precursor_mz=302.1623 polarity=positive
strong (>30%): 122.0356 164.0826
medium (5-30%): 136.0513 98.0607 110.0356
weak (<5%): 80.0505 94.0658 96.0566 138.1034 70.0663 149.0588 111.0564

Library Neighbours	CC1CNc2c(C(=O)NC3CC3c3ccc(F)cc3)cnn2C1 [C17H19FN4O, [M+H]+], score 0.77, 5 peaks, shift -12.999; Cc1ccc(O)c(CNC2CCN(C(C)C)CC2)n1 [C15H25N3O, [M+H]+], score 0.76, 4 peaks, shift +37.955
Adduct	[M+H]+
Candidate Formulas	C15H19N5O2 (+3.8 ppm), C15H27NOS2 (+5.4 ppm), C12H23ClF3N3 (+5.9 ppm), C14H23NO6 (+8.3 ppm); 22 CHNOPSFCl formulas within 10 ppm
Formula	C15H19N5O2
Fragments	164.0826 C8H10N3O+, 136.0513 C6H6N3O+, 122.0356 C5H4N3O+, 110.0356 C4H4N3O+, 94.0658 C6H8N+, 80.0505 C5H6N+
Groups	urea; pyrazole
Smiles	Cc1noc(C2CC2)c1NC(=O)Nc1cc(C2CC2C)n[nH]1
Instrument	Bruker timsTOF Pro 2
Collision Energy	40 eV
Ccs	179.7
